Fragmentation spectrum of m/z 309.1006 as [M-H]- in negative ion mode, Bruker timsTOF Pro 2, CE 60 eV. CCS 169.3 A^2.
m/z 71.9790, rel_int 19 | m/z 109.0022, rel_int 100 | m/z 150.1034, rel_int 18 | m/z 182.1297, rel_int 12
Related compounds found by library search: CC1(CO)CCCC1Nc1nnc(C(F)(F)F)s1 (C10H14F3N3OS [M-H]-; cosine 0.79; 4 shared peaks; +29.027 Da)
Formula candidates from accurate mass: C13H21ClF2N2S (-1.1 ppm), C11H17F3N4OS (+1.2 ppm), C13H20F2O4S (+9.2 ppm); 45 CHNOPSFCl formulas within 10 ppm
Identify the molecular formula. C11H17F3N4OS
Precursor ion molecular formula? C11H16F3N4OS-
Identify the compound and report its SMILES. COCC1(CNc2nnc(C(F)(F)F)s2)CCNCC1
